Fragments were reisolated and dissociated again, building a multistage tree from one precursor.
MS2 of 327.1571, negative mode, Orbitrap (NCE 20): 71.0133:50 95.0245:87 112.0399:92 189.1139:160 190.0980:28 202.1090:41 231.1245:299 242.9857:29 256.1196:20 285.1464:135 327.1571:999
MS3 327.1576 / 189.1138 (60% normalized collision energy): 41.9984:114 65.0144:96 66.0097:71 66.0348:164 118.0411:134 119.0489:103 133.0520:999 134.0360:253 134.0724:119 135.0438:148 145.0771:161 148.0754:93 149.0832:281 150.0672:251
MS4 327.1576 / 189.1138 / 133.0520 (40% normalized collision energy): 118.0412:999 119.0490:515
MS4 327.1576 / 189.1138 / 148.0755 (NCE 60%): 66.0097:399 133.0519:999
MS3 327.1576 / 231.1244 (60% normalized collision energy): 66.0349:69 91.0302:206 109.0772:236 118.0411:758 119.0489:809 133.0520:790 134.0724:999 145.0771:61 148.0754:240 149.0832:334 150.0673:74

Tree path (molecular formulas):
C16H19N6O2-, minus C6H6N2O2 gives C10H13N4-, minus C4H8 gives C6H5N4-
C16H19N6O2-, minus C6H6N2O2 gives C10H13N4-, minus C3H5 gives C7H8N4-
C16H19N6O2-, minus C4H4N2O gives C12H15N4O-
{"adduct": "[M-H]-", "formula": "C16H20N6O2", "name": "1-acetyl-N-[3-(propan-2-yl)-1-(pyrimidin-2-yl)-1H-pyrazol-5-yl]azetidine-3-carboxamide", "smiles": "CC(=O)N1CC(C(=O)Nc2cc(C(C)C)nn2-c2ncccn2)C1"}
